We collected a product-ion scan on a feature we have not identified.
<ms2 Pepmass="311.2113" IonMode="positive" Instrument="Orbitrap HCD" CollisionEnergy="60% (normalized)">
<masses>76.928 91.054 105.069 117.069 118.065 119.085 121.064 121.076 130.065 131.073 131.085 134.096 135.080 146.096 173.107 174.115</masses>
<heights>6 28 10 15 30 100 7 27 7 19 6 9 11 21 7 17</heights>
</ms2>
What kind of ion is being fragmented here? [M+H]+. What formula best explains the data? C20H26N2O. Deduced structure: Cc1ccc(C(O)CN2CCN(c3ccccc3C)CC2)cc1. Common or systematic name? 1-(4-METHYLPHENYL)-2-[4-(2-METHYLPHENYL)PIPERAZIN-1-YL]ETHAN-1-OL.
